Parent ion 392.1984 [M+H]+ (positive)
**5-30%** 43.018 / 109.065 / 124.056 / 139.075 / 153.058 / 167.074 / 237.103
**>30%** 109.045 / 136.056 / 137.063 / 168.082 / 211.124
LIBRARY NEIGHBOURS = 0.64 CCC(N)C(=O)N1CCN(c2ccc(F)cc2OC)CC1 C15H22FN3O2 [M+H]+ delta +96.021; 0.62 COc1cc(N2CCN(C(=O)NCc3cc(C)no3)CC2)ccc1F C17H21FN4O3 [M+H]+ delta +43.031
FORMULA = C20H26FN3O4
FRAGMENTS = 237.103 C12H14FN2O2+; 211.124 C11H16FN2O+; 168.082 C9H11FNO+; 153.058 C8H8FNO+; 139.075 C8H11O2+; 137.063 C8H8FN+; 136.056 C8H7FN+; 109.045 C7H6F+
RDBE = 9
SMILES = COCC(NC(=O)N1CCN(c2ccc(F)c(OC)c2)CC1)c1ccc(C)o1
INSTRUMENT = Orbitrap ID-X, MSn scans merged into one pseudo-MS2
COLLISION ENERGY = stepped or merged NCE 15/20/40/60
